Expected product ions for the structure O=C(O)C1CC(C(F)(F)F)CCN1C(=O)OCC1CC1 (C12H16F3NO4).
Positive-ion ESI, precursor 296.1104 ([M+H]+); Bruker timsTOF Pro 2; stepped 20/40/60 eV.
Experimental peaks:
152.0692; 1.000 / 196.0588; 0.640 / 252.1217; 0.276 / 198.0743; 0.263 / 296.1108; 0.152 /
250.1058; 0.135 / 206.1151; 0.096 / 210.0744; 0.050
CCS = 158.4
